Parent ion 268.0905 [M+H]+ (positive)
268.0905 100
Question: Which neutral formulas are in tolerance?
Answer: C9H12F3N3O3 (+0.6 ppm), C15H13N3S (+0.8 ppm), C10H16F2NO3P (-1.4 ppm), C7H17N5O2S2 (+3.2 ppm), C12H14FN3OS (-3.5 ppm); 11 CHNOPSFCl formulas within 5 ppm
Question: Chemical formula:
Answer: C15H13N3S
Question: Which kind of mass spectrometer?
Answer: Orbitrap ID-X
Question: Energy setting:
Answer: NCE 20%
